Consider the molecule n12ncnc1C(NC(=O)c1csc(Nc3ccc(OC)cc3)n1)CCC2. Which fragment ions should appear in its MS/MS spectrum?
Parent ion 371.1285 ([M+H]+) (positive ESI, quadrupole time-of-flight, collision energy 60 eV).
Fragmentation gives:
- > 30 %: 122.0720 150.0015 165.0251
- 5–30 %: 77.0394 107.0498 120.0468 122.0064 134.0610 148.9941 162.0255 164.0180 174.0256 190.0200 205.0433
- ≤ 5 %: 134.0065 178.0325
